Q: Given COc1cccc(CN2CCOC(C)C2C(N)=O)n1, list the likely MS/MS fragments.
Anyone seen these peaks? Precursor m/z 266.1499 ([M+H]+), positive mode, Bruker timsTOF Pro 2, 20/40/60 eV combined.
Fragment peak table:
large, above 30% of base peak: 221.1297 [C12H17N2O2+]
medium, 5-30%: 84.0450 [C4H6NO+], 99.0685 [C5H9NO+], 122.0610 [C7H8NO+], 124.0765 [C7H10NO+], 266.1505 [C13H20N3O3+]
small, below 5%: 98.0606 [C5H8NO+], 123.0683 [C7H9NO+]
